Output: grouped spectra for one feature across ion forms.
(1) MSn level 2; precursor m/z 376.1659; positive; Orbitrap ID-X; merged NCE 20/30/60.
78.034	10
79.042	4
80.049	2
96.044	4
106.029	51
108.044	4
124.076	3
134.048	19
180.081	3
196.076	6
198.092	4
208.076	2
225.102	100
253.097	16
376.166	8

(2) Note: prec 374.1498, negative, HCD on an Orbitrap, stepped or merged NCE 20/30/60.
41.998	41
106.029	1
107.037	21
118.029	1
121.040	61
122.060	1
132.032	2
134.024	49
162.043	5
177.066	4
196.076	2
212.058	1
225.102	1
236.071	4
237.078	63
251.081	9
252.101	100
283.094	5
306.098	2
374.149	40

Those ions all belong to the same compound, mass 375.1586 from 376.1659 as [M+H]+, 375.1571 from 374.1498 as [M-H]-.
{"formula": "C22H21N3O3", "fragments": "from the [M+H]+ precursor, 253.097 C15H13N2O2+; 225.102 C14H13N2O+; 134.048 C7H6N2O+; 106.029 C6H4NO+; 78.034 C5H4N+", "smiles": "c1ccc(C(=O)NC(Cc2ccccc2)C(=O)Nc2ccc(OC)cc2)cn1"}
